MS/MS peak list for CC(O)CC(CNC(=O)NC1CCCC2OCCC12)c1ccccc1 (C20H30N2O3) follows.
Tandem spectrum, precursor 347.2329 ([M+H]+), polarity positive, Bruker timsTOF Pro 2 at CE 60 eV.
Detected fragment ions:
79.0544; 41 / 81.0700; 16 / 91.0546; 100 / 103.0547; 19 / 105.0701; 27 / 117.0700; 44 / 130.0779; 21 / 145.1022; 23
Ion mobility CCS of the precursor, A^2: 185.8
